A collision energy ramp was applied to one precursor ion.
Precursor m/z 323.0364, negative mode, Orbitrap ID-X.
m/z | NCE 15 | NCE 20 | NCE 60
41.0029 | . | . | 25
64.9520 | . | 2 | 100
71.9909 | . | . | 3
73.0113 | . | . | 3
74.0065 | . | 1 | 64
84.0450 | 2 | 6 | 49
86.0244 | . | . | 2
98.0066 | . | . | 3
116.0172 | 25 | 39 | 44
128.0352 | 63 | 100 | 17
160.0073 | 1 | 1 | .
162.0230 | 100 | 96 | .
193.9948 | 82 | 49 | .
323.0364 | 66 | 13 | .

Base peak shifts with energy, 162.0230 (C5H8NO3S-) first, then 64.9520 (HS2-) at the top of the ramp.
Q: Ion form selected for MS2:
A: [M-H]-
Q: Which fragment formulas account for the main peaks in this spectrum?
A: 193.9948 C5H8NO3S2-, 162.0230 C5H8NO3S-, 128.0352 C5H6NO3-, 116.0172 C4H6NOS-, 84.0450 C4H6NO-, 74.0065 C2H4NS-, 64.9520 HS2-, 41.0029 C2HO-
Q: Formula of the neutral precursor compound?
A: C10H16N2O6S2
Q: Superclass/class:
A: Amino acids, peptides, and analogues
Q: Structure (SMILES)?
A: CC(=O)NC(CSSCC(NC(C)=O)C(=O)O)C(=O)O
Q: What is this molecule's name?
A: N,N'-Diacetyl-L-cystine
